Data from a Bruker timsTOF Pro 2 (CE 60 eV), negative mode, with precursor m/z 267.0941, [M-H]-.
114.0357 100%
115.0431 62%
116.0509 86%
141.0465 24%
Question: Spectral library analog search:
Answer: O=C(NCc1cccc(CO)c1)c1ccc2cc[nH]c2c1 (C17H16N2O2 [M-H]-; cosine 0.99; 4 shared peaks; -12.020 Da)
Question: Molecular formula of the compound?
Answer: C16H13FN2O
Question: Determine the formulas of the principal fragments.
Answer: 116.0509 C8H6N-, 115.0431 C8H5N-
Question: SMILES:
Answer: O=C(NCc1ccc(F)cc1)c1ccc2cc[nH]c2c1
